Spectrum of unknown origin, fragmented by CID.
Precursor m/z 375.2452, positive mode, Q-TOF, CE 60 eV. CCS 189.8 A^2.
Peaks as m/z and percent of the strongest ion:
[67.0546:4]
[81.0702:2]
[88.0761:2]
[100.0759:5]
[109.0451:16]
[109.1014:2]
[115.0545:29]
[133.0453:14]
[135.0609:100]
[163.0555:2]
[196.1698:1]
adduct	[M+H]+
formula	C22H31FN2O2
smiles	O=C(NCC1(CN2CCOCC2)CCCCC1)C1(c2cccc(F)c2)CC1
